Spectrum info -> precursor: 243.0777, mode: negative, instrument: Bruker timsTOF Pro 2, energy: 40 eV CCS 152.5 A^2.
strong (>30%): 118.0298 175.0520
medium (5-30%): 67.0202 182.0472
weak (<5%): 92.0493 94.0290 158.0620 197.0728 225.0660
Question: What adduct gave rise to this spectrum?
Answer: [M-H]-
Question: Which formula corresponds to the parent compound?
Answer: C13H12N2O3
Question: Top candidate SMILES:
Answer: CNC(=O)c1ccccc1NC(=O)c1ccco1
